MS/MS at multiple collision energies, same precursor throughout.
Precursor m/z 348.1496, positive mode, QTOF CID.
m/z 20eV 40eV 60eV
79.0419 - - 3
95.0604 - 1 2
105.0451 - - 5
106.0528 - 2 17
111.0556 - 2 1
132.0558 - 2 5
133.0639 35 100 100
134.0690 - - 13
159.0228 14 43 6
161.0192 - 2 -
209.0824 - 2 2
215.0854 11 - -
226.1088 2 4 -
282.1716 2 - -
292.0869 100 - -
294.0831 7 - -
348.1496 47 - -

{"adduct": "[M+H]+", "fragments": "292.0869 C12H14N5O2S+, 215.0854 C9H15N2O2S+", "formula": "C16H21N5O2S", "smiles": "Cc1nn(C(C)(C)C)c(C)c1S(=O)(=O)Nc1cccc2[nH]cnc12"}
